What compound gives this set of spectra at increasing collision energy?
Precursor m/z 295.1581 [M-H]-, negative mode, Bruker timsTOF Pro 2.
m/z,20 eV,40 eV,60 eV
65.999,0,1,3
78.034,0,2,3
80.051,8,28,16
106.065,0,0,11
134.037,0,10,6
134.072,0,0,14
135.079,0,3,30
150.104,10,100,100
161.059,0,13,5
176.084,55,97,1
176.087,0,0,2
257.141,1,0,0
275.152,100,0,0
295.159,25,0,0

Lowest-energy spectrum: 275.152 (C14H19N4O2-) on top. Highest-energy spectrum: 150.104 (C8H12N3-) on top.
Q: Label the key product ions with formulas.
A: 275.152 C14H19N4O2-; 150.104 C8H12N3-; 134.072 C7H8N3-; 106.065 C7H8N-; 80.051 C5H6N-
Q: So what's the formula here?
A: C14H21FN4O2
Q: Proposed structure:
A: c1cc(NC(=O)N2CCC(F)(CO)C2)nnc1C(C)(C)C
Q: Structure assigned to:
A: N-(6-tert-butylpyridazin-3-yl)-3-fluoro-3-(hydroxymethyl)pyrrolidine-1-carboxamide
